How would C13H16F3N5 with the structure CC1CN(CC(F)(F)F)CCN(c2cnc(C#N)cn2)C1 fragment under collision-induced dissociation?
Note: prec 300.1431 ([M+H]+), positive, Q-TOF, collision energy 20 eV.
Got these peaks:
>30% at m/z 300.1440 161.0833.
5-30% at m/z 201.1146 175.0990 152.0692 147.0677 140.0693 133.0519.
<5% at m/z 258.0975 154.0848 126.0535.
CCS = 164.7
